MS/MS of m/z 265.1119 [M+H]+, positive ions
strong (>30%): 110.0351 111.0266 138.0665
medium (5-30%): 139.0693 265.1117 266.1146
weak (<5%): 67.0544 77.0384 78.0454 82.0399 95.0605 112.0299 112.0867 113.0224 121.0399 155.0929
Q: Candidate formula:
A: C12H16N4OS
Q: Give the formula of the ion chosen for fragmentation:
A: C12H17N4OS+
Q: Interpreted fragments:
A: 155.0929 C6H11N4O+; 138.0665 C6H8N3O+; 111.0266 C6H7S+; 110.0351 C4H4N3O+; 95.0605 C5H7N2+; 82.0399 C3H4N3+
Q: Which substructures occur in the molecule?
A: urea, thiophene, pyrazole
Q: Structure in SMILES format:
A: CCn1cc(NC(=O)NC(C)c2cccs2)cn1
Q: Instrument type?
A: Bruker timsTOF Pro 2
Q: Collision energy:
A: stepped 20/40/60 eV
Q: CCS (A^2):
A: 164.5
